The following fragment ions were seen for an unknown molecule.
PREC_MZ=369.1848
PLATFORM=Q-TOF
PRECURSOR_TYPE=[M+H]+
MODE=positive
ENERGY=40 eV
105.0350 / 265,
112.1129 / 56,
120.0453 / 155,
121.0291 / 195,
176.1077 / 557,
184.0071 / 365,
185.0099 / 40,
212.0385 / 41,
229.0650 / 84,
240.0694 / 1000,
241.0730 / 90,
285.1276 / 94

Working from [M+H]+: M = 369.1848 - 1.0073 = 368.1775 Da.
Taking C18H28N2O4S from the 65 candidates at 10 ppm (+1.5 ppm error, RDBE 6).
My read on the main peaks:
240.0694 C11H14NO3S+, loss of C7H15NO
184.0071 C7H6NO3S+, loss of C11H23NO
176.1077 C11H14NO+, loss of C7H15NO3S
121.0291 C7H5O2+, loss of C11H24N2O2S
105.0350 C7H5O+, loss of C11H24N2O3S; benzoyl
Parts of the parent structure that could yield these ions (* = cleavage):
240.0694 *C(=O)c1ccc(S(=O)(=O)NC(C)CC)cc1
184.0071 *NS(=O)(=O)c1ccc(C(*)=O)cc1
105.0350 *C(=O)c1ccc(*)cc1
Final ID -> CCC(C)NS(=O)(=O)c1ccc(C(=O)N(CC)CC2CCCO2)cc1 | C18H28N2O4S
